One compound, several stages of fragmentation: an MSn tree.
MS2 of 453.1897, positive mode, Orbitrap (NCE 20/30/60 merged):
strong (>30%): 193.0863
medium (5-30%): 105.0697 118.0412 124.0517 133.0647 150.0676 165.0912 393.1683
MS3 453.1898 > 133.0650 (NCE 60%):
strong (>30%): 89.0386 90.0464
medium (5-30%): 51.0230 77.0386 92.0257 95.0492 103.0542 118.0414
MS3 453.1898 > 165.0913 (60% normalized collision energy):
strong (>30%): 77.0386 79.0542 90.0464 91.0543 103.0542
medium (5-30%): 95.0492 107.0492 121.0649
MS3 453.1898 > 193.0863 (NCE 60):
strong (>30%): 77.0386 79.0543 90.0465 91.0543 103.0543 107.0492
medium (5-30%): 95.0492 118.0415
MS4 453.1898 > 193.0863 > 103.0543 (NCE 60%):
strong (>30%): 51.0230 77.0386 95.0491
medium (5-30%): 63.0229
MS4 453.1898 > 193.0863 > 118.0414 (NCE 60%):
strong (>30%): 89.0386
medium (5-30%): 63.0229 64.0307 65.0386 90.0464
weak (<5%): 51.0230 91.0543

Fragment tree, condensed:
C24H30NaO7+ -(C15H21NaO6)-> C9H9O+
C24H30NaO7+ -(C14H17NaO5)-> C10H13O2+
C24H30NaO7+ -(C13H17NaO4)-> C11H13O3+ -(C3H6O3)-> C8H7+
C24H30NaO7+ -(C13H17NaO4)-> C11H13O3+ -(C3H7O2)-> C8H6O+
Question: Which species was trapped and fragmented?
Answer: [M+Na]+
Question: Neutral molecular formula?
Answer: C24H30O7
Question: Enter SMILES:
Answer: O(C)c1cc(CC=C)cc(OC)c1OC(C)C(OC(C)=O)c1ccc(OC)c(OC)c1
Question: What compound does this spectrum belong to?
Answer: Maceneolignan H
